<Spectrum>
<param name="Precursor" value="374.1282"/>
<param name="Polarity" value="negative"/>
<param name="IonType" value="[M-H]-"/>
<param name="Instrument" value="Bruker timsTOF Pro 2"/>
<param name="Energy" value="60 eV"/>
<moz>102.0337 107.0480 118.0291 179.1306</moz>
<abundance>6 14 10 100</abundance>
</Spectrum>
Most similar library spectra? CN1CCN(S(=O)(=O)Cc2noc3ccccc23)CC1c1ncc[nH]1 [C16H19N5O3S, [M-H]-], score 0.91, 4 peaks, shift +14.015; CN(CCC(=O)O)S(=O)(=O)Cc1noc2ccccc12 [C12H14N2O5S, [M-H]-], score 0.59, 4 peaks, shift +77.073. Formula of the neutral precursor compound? C17H21N5O3S. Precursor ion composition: C17H20N5O3S-. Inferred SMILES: CCN1CCN(S(=O)(=O)Cc2noc3ccccc23)CC1c1ncc[nH]1. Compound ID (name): 3-({[4-ethyl-3-(1H-imidazol-2-yl)piperazin-1-yl]sulfonyl}methyl)-1,2-benzoxazole.
